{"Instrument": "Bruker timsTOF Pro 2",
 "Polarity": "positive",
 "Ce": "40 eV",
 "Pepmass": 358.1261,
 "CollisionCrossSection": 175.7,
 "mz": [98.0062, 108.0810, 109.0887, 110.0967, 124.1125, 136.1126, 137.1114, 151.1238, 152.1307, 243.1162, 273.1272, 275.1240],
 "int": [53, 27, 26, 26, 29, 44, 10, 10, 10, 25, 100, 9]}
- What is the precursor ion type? [M+H]+
- neutral_monoisotopic_mass: 357.1181
- What's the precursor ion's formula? C15H24N3O3S2+
- Major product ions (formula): 273.1272 C12H21N2O3S+; 243.1162 C11H19N2O2S+; 136.1126 C9H14N+; 124.1125 C8H14N+; 110.0967 C7H12N+; 109.0887 C7H11N+; 108.0810 C7H10N+; 98.0062 C4H4NS+
- Which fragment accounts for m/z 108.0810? C7H10N+
- Going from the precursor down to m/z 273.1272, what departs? C3H3NS
- Formula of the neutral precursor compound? C15H23N3O3S2
- What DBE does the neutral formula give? 6
- Present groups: tertiary amine, sulfonamide, piperidine, thiazole
- Inferred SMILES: CN(Cc1nccs1)C1CC12CCN(S(=O)(=O)C1COC1)CC2
- Record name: N-methyl-6-(oxetane-3-sulfonyl)-N-[(1,3-thiazol-2-yl)methyl]-6-azaspiro[2.5]octan-1-amine
